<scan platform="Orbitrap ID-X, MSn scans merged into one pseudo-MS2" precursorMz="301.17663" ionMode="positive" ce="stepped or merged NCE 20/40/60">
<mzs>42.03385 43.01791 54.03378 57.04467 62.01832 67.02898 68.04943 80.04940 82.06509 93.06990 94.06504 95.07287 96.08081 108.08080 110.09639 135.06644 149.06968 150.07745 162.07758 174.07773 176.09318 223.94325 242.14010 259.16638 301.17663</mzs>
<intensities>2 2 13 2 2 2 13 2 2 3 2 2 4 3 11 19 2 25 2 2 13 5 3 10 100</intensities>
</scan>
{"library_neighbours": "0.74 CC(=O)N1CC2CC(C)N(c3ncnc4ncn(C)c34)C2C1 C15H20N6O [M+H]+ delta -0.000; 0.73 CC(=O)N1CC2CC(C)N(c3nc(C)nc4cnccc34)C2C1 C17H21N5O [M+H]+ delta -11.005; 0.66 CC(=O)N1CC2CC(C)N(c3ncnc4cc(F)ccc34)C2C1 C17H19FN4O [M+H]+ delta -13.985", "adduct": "[M+H]+", "formula": "C15H20N6O", "fragments": "176.09318 C8H10N5+, 150.07745 C6H8N5+, 135.06644 C6H7N4+", "smiles": "CC(=O)N1CC2CC(C)N(c3ccc4nnc(C)n4n3)C2C1"}
